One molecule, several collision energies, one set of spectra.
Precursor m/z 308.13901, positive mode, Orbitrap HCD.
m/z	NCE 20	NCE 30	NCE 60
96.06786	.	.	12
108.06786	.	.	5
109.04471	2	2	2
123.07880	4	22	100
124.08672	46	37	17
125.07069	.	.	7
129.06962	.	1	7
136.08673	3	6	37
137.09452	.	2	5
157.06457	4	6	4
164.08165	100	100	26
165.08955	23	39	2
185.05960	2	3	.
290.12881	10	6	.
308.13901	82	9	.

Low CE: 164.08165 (C8H10N3O+) most intense. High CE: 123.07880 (C6H9N3+) most intense.
Question: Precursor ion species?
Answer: [M+H]+
Question: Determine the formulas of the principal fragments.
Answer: 290.12881 C18H16N3O+; 165.08955 C8H11N3O+; 164.08165 C8H10N3O+; 136.08673 C7H10N3+; 124.08672 C6H10N3+; 123.07880 C6H9N3+
Question: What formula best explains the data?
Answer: C18H17N3O2
Question: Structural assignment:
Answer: Cc1cc(C)nc(NC(=O)COc2ccc3ccccc3c2)n1
Question: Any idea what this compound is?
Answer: N-(4,6-dimethyl-2-pyrimidinyl)-2-(2-naphthyloxy)acetamide
